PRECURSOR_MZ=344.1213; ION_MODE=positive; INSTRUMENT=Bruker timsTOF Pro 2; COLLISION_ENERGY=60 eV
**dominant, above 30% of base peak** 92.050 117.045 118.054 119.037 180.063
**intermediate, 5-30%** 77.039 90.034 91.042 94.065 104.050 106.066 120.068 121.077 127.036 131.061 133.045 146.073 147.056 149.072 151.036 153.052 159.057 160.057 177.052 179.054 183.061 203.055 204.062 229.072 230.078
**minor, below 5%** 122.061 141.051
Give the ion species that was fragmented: [M+H]+. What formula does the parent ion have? C18H16F2N3O2+. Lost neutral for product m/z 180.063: C8H8N2O2. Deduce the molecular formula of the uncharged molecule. C18H15F2N3O2. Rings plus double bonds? 12. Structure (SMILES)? O=C(c1ccc2cncn2c1)N1CC(O)CC1c1ccc(F)c(F)c1.
